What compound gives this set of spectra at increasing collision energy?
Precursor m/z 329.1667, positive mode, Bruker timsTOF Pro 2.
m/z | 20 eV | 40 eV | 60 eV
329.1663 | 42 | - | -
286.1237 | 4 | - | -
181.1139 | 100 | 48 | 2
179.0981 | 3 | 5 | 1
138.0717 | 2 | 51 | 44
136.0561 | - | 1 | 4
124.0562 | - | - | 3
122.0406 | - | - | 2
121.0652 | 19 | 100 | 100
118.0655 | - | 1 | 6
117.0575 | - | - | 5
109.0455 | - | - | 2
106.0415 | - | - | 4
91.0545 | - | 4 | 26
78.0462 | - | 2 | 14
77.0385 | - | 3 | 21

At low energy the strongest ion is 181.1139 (C10H14FN2+), but at high energy 121.0652 (C8H9O+) outgrows it.
Q: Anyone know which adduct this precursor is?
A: [M+H]+
Q: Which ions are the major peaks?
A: 181.1139 C10H14FN2+; 138.0717 C8H9FN+; 121.0652 C8H9O+; 91.0545 C7H7+; 78.0462 C6H6+; 77.0385 C6H5+
Q: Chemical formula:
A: C19H21FN2O2
Q: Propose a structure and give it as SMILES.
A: COc1ccc(CC(=O)N2CCN(c3ccccc3F)CC2)cc1
Q: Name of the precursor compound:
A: 1-[4-(2-fluorophenyl)piperazin-1-yl]-2-(4-methoxyphenyl)ethan-1-one
